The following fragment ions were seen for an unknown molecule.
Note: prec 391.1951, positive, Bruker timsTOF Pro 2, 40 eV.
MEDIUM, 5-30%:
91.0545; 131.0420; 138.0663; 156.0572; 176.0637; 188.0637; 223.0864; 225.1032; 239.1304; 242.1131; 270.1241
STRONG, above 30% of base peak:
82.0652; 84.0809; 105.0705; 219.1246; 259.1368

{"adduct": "[M+H]+", "formula": "C20H24F2N4O2", "smiles": "c1(C(F)F)ccn(CC(=O)NC2CCN(C(=O)CCc3ccccc3)CC2)n1"}
